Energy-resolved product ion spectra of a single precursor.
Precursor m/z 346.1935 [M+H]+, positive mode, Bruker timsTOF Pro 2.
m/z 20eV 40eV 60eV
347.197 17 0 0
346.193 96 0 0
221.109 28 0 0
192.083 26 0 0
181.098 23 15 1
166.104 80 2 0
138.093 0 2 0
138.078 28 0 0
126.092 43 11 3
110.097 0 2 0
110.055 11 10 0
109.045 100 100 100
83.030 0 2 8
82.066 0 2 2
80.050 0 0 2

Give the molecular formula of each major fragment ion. 221.109 C12H14FN2O+; 192.083 C11H11FNO+; 181.098 C9H13N2O2+; 166.104 C10H13FN+; 138.078 C7H10N2O+; 126.092 C7H12NO+; 110.055 C7H7F+; 109.045 C7H6F+. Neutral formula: C19H24FN3O2. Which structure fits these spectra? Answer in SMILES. CCc1noc(CC)c1CNC(=O)N(Cc1ccccc1F)C1CC1.
